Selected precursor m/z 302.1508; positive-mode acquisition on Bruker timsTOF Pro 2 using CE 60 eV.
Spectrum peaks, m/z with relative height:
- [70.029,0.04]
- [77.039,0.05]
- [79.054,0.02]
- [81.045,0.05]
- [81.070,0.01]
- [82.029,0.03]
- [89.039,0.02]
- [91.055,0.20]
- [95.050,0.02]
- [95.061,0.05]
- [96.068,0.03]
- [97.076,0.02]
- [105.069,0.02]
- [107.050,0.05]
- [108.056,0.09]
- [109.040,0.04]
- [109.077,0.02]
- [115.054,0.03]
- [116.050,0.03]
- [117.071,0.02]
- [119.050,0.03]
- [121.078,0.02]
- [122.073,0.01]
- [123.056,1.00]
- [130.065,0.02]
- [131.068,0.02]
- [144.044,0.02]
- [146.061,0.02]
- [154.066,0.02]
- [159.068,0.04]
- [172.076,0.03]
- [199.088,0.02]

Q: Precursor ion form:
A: [M+H]+
Q: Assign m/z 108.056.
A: C5H6N3+
Q: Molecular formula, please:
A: C16H19N3O3
Q: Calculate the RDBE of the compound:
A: 9
Q: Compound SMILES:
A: Cc1cc(C(=O)N2CCOC(c3cccc(O)c3)C2)n(C)n1
